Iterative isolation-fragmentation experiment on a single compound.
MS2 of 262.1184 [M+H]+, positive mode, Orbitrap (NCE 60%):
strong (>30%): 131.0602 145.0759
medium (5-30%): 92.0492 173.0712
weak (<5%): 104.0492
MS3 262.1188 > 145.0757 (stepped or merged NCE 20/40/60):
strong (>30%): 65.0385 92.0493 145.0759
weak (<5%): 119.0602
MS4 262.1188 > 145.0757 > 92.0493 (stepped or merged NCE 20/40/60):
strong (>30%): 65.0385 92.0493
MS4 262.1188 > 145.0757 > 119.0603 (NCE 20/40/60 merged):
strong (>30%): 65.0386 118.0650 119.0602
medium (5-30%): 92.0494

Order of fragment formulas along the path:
C13H16N3O3+ -(C4H7NO3)-> C9H9N2+ -(C3H3N)-> C6H6N+
C13H16N3O3+ -(C4H7NO3)-> C9H9N2+ -(C2H2)-> C7H7N2+
Q: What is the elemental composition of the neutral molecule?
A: C13H15N3O3
Q: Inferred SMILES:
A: CC(NC(=O)CCc1nc2ccccc2[nH]1)C(=O)O
